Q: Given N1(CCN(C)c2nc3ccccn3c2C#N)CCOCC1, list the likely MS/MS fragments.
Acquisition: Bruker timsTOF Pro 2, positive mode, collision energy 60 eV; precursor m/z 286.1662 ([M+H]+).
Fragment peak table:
ABUNDANT, above 30% of base peak	78.035, 156.057 [C9H6N3+], 157.064, 183.067 [C10H7N4+], 184.075
LESS ABUNDANT, 5-30%	131.061 [C8H7N2+], 144.057 [C8H6N3+]
Ion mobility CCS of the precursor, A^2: 166.0
